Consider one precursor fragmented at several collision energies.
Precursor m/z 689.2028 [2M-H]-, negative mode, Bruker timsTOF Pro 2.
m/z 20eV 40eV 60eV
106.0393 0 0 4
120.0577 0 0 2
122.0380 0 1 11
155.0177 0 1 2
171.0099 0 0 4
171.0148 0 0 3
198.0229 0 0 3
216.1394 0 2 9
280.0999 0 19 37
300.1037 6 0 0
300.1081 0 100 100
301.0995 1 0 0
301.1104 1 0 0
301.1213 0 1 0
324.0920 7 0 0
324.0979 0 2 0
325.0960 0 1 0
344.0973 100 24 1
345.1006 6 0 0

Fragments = 344.0973 C15H19FNO5S-
Formula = C15H20FNO5S
Smiles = Cc1cc(C(=O)O)c(F)c(S(=O)(=O)N2CC(C)C(C)(CO)C2)c1
Name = 2-fluoro-3-{[3-(hydroxymethyl)-3,4-dimethylpyrrolidin-1-yl]sulfonyl}-5-methylbenzoic acid
